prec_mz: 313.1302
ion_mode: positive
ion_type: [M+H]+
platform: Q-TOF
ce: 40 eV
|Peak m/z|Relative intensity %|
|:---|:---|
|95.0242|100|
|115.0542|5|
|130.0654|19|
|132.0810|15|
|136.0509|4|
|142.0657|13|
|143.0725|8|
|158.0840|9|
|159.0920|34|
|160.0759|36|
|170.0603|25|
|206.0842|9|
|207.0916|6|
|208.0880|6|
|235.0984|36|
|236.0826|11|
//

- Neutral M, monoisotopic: 312.1222
- What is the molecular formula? C16H16N4O3
- Formula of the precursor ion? C16H17N4O3+
- Any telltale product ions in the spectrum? 159.0920 = tryptophan immonium, 130.0654 = indolylmethyl (quinolinium)
- rdbe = 11
- Structure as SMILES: COC(=O)C(Cc1c[nH]c2ccccc12)NC(=O)c1cc[nH]n1
- Name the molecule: methyl (2R)-3-(1H-indol-3-yl)-2-[(1H-pyrazol-3-yl)formamido]propanoate
